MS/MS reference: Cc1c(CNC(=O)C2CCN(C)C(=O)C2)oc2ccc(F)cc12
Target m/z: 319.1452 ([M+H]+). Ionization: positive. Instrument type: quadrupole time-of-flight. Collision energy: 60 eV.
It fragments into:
# tall [above 30% of base peak]
109.0450	115.0543	133.0450	163.0556
# medium [5-30%]
125.0385	135.0606	145.0453	162.0474
# short [below 5%]
89.0387	101.0386
